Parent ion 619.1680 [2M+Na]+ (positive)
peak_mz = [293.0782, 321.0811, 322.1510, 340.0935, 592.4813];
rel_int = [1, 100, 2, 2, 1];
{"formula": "C12H15FN4O2S", "instrument": "Bruker timsTOF Pro 2", "collision_energy": "20 eV", "ccs": "246.6"}
